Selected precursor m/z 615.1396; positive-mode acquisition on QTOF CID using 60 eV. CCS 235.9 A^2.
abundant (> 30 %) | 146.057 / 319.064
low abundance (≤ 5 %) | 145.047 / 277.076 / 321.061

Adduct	[2M+Na]+
Neutral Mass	296.0743
Formula	C12H13FN4O2S
Rdbe	8
Smiles	Cc1ccc(F)c(S(=O)(=O)N2CCCn3ncnc32)c1
